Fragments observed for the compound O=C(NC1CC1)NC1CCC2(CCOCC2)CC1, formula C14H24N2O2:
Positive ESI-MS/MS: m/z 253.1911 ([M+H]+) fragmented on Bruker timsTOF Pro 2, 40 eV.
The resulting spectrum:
mz,intensity
65.038,6
67.054,100
69.072,3
71.048,3
77.038,36
79.055,58
81.070,56
83.086,15
91.054,61
93.071,75
95.087,23
104.062,3
107.086,43
109.102,80
123.115,8
209.131,3
CCS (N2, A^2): 166.5
